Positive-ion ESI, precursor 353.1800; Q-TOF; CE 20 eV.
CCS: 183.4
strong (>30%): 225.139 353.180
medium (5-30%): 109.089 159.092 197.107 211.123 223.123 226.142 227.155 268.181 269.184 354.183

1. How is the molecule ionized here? [M+H]+
2. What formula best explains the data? C20H24N4S
3. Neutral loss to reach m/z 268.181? C3H3NS
4. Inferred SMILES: CN(Cc1nccs1)C1CC12CCN(Cc1ccc(C#N)cc1)CC2
